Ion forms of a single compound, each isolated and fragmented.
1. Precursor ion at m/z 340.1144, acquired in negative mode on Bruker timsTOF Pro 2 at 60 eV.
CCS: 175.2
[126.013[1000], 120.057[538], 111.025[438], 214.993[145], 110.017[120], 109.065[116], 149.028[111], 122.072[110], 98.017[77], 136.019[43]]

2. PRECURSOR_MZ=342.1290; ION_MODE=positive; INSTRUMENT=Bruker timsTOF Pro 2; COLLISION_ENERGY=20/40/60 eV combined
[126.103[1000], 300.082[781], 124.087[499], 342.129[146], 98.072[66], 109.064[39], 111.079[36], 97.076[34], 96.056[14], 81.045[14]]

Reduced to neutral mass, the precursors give 341.1217 from 340.1144 as [M-H]-; 341.1217 from 342.1290 as [M+H]+.
Q: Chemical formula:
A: C15H20FN3O3S
Q: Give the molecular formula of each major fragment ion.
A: from the [M+H]+ precursor, 300.082 C12H15FN3O3S+; 126.103 C6H12N3+; 124.087 C6H10N3+; 98.072 C4H8N3+; 97.076 C5H9N2+
Q: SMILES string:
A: CCc1cc(NS(=O)(=O)c2cc(F)ccc2OC(C)C)n(C)n1
